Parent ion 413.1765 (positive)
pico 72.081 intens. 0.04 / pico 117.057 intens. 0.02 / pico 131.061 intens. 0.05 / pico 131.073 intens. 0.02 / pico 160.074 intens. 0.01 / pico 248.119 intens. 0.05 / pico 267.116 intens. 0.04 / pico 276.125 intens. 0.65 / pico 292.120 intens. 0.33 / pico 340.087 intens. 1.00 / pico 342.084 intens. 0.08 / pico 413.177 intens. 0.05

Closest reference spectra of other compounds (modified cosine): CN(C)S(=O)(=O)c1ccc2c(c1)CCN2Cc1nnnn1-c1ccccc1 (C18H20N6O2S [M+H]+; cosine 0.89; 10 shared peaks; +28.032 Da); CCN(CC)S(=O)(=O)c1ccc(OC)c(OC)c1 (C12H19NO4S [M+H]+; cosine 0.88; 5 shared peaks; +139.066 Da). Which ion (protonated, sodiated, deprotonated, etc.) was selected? [M+H]+. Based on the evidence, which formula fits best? C20H24N6O2S. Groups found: aniline nitrogen, sulfonamide, benzene ring. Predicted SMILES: n1(-c2ccccc2)nnnc1CN1CCc2cc(S(=O)(=O)N(CC)CC)ccc21. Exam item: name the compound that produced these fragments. N,N-diethyl-1-[(1-phenyl-1H-1,2,3,4-tetrazol-5-yl)methyl]-2,3-dihydro-1H-indole-5-sulfonamide. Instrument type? Bruker timsTOF Pro 2. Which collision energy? 20 eV. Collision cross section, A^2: 197.9.
